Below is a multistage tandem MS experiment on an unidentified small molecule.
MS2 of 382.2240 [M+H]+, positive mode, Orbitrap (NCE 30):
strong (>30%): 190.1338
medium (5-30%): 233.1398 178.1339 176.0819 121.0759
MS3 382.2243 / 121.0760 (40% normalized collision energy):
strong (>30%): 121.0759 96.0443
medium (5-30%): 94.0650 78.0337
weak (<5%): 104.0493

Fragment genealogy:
C21H28N5O2+, minus C14H19N3O2 gives C7H9N2+
{"formula": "C21H27N5O2", "smiles": "CN1CCN(c2ccc(CNC(=O)NC3c4ccccc4CC3O)cn2)CC1"}
